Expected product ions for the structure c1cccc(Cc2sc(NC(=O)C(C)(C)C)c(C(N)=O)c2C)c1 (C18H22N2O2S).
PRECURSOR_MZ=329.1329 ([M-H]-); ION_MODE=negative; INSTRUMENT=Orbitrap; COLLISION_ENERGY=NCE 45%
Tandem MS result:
311.121  55 <C18H19N2OS->, 228.048  100 <C13H10NOS->, 202.069  45 <C12H12NS->, 175.058  93, 41.998  37 <CNO->
